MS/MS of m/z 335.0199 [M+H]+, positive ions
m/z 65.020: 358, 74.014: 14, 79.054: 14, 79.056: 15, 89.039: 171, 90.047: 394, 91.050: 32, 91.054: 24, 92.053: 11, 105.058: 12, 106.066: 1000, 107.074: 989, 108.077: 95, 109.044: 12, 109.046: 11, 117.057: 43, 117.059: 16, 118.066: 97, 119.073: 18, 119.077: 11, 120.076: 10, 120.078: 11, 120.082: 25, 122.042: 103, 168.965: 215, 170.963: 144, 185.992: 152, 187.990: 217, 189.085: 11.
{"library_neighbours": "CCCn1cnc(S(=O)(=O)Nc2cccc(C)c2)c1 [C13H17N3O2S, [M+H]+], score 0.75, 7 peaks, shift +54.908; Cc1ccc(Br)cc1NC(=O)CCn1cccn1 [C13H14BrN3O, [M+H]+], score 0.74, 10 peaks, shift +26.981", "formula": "C12H13BrF2N2O2", "fragments": "107.074 C7H9N+, 106.066 C4H9FNO+, 65.020 C2H3F2+", "smiles": "Cc1cc(Br)ccc1NC(=O)CNC(=O)C(C)(F)F", "instrument": "Bruker timsTOF Pro 2", "collision_energy": "60 eV", "ccs": "167.0"}
